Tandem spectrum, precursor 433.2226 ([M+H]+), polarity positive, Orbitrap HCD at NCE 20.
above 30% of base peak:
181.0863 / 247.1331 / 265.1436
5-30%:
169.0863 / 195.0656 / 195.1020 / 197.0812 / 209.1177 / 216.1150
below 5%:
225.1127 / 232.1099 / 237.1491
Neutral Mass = 432.2148
Precursor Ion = C24H33O7+
Fragments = 265.1436 C15H21O4+; 247.1331 C15H19O3+; 181.0863 C10H13O3+
Formula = C24H32O7
Rdbe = 9
Class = Lignans, neolignans and related compounds > Furanoid lignans > Tetrahydrofuran lignans
Np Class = Shikimates and Phenylpropanoids / Lignans / Furanoid lignans
Groups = methoxy; benzene ring
Name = (2R,3R,4R,5R)-3,4-dimethyl-2,5-bis(3,4,5-trimethoxyphenyl)oxolane
Smiles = COc1cc(C2OC(c3cc(OC)c(OC)c(OC)c3)C(C)C2C)cc(OC)c1OC
